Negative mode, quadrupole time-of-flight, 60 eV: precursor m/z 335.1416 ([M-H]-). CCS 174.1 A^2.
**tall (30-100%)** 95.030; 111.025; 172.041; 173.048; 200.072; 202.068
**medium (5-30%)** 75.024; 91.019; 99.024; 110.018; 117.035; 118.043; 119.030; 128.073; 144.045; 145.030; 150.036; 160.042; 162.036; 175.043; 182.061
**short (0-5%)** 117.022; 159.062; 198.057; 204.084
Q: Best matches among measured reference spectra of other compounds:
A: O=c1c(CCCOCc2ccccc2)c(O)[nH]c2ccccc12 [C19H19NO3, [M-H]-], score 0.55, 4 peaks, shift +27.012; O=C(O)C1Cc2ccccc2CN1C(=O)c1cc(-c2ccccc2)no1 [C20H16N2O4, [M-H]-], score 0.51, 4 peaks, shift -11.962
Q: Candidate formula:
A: C17H21FN2O4
Q: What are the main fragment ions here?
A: 200.072 C12H10NO2-; 173.048 C10H7NO2-; 172.041 C10H6NO2-
Q: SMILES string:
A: O=C(C1CCCCN1C(=O)c1c(O)cccc1F)N1CCOCC1
